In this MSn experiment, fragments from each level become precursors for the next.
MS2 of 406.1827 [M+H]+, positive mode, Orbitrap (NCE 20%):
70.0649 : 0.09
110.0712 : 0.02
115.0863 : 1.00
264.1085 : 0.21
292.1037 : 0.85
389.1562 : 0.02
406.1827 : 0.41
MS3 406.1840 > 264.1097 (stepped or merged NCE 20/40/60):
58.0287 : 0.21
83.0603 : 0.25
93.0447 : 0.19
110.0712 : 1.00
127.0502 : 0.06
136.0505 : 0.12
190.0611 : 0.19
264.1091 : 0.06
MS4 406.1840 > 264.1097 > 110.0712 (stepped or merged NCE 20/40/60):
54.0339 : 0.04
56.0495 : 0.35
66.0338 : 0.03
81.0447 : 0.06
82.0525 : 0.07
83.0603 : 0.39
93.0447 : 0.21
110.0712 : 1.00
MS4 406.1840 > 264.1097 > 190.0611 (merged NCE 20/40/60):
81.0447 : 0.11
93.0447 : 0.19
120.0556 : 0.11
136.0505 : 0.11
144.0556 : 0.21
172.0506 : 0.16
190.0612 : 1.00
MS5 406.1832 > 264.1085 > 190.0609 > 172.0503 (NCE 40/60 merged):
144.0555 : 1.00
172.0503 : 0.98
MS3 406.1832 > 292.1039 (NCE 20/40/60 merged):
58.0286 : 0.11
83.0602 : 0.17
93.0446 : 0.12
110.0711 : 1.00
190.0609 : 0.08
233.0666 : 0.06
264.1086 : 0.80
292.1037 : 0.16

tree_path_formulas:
C17H24N7O5+ -(C6H10N2O2)-> C11H14N5O3+ -(C6H6N2O3)-> C5H8N3+
C17H24N7O5+ -(C6H10N2O2)-> C11H14N5O3+ -(C2H6N2O)-> C9H8N3O2+ -(H2O)-> C9H6N3O+
C17H24N7O5+ -(C5H10N2O)-> C12H14N5O4+
- Composition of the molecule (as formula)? C17H23N7O5
- Elucidated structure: CN1C(=O)CC(C(=O)NC(Cc2cnc[nH]2)C(=O)N2CCCC2C(N)=O)NC1=O
- Identified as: Taltirelin
